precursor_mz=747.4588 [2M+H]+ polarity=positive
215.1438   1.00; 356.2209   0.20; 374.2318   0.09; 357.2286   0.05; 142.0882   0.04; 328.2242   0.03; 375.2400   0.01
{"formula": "C22H31NO4", "groups": "carboxylic acid, amide, benzene ring", "smiles": "CC1(C)CCC(C)(C)c2cc(C(=O)NCC3(C(=O)O)CCOCC3)ccc21", "instrument": "Bruker timsTOF Pro 2", "collision_energy": "60 eV", "ccs": "284.2"}
